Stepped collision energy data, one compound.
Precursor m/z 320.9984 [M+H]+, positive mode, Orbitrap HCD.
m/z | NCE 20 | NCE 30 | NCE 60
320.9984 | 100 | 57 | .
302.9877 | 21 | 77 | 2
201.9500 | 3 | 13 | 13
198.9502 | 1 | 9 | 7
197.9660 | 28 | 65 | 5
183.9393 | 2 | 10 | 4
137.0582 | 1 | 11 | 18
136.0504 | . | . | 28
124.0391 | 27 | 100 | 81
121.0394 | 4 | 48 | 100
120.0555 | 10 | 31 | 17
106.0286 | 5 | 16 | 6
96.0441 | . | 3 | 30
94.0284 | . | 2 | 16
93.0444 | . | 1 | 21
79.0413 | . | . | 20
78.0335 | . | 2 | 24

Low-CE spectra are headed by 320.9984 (C12H10BrN4O2+); high-CE spectra are headed by 121.0394 (C6H5N2O+).
Anyone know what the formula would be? C12H9BrN4O2. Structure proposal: O=C(NNC(=O)c1cncc(Br)c1)c1cccnc1. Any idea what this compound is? 5-bromo-N'-(3-pyridinylcarbonyl)nicotinohydrazide.
